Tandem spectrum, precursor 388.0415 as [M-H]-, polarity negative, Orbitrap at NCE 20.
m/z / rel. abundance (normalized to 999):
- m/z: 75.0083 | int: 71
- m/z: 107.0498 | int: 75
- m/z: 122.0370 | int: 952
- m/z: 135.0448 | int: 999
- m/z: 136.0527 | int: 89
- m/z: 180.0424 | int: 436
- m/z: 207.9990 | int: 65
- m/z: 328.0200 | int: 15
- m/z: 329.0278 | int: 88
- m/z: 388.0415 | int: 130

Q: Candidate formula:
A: C19H16ClNO4S
Q: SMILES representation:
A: Cc1cc(OCc2nc(-c3ccccc3Cl)cs2)ccc1OCC(=O)O
